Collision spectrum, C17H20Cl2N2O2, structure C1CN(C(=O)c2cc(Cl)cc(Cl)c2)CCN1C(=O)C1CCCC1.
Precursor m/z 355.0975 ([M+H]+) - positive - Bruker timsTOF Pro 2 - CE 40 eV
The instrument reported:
HIGH	69.0695 [C5H9+] 172.9559 [C7H3Cl2O+]
MID	215.9982 [C9H8Cl2NO+] 259.0406 [C11H13Cl2N2O+]
Collision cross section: 190.0
